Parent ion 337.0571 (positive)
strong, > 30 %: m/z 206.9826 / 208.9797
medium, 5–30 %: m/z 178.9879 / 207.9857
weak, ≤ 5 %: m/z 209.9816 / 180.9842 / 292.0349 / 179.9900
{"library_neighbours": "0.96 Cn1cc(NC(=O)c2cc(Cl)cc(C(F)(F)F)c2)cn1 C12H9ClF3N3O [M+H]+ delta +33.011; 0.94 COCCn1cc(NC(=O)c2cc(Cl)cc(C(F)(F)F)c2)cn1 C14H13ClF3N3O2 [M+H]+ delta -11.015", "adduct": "[M+H]+", "formula": "C13H12ClF3N2O3", "smiles": "NC(=O)C1CN(C(=O)c2cc(Cl)cc(C(F)(F)F)c2)CCO1", "instrument": "Bruker timsTOF Pro 2", "collision_energy": "40 eV", "ccs": "171.4"}
